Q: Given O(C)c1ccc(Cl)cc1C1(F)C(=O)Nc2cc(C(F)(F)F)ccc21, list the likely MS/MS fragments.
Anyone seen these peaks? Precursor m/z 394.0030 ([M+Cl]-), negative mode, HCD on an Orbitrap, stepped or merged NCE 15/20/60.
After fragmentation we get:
Abundant: [358.0244]
Less abundant: [41.9981 [CNO-]; 322.9950]
Low abundance: [307.0013 [C15H5ClF3NO-]]
